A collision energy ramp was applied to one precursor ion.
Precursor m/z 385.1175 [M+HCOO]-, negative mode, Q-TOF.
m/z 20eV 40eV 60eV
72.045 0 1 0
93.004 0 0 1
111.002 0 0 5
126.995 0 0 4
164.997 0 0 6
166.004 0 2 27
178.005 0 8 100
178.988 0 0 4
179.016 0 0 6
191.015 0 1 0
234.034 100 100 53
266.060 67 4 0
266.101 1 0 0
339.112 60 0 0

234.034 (C12H9ClNO2-) rules the low-energy spectrum, and 178.005 (C9H5ClNO-) rules the high-energy one.
Annotated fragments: 339.112 C16H20ClN2O4-, 266.060 C13H13ClNO3-, 234.034 C12H9ClNO2-, 178.005 C9H5ClNO-. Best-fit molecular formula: C16H21ClN2O4. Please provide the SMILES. CNC(=O)CC1(O)CCCN(C(=O)c2cc(Cl)ccc2OC)C1.
